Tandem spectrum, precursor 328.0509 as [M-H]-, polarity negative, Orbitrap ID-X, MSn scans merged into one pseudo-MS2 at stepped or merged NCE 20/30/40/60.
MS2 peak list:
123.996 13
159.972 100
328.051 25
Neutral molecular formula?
C15H17Cl2NO3
Give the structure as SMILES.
CC1CC(CC(C)C(=O)Nc2cc(Cl)ccc2Cl)C(=O)O1
